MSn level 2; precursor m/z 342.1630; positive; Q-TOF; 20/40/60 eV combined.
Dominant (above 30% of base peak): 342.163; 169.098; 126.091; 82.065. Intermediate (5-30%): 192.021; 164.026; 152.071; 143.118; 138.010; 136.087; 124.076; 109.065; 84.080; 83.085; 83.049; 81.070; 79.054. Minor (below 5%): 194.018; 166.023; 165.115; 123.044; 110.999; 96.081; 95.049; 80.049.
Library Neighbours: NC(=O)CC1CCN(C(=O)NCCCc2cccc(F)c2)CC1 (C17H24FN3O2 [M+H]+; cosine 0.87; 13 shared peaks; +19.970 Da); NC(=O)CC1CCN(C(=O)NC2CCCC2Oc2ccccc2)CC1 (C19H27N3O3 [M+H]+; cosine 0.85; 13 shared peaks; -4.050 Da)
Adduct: [M+H]+
Candidate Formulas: C11H27N5O3S2 (+0.6 ppm), C16H21F2N3O3 (+1.8 ppm), C21H24ClNO (+3.2 ppm), C15H26ClF2NO3 (-3.5 ppm), C9H18F3N9O2 (+6.4 ppm); 44 CHNOPSFCl formulas within 10 ppm
Formula: C16H21F2N3O3
Name: 4-(carbamoylmethyl)-N-[2-(2,4-difluorophenoxy)ethyl]piperidine-1-carboxamide
Smiles: NC(=O)CC1CCN(C(=O)NCCOc2ccc(F)cc2F)CC1
